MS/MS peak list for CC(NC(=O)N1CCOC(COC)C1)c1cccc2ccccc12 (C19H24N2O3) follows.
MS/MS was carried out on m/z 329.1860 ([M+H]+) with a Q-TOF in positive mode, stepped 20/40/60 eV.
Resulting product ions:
74.0601 4 C3H8NO+
77.0384 2 C6H5+
100.0759 7 C5H10NO+
102.0551 5 C4H8NO2+
114.0550 2 C5H8NO2+
115.0545 8
127.0547 7 C10H7+
128.0621 6 C10H8+
129.0700 8 C10H9+
132.1023 48 C6H14NO2+
152.0622 2 C12H8+
153.0702 18 C12H9+
154.0774 11 C12H10+
155.0861 100 C12H11+
158.0818 14 C7H12NO3+
175.1083 4 C7H15N2O3+
201.1241 8 C9H17N2O3+
329.1860 4 C19H25N2O3+
Collision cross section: 173.4
